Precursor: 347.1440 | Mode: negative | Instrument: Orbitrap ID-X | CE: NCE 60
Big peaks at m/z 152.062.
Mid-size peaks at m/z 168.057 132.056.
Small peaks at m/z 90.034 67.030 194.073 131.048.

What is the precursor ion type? [M-H]-. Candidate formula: C16H18F2N6O. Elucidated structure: Cc1nc(N2CCN(c3ncnc(C4CC4)c3F)CC2)[nH]c(=O)c1F.
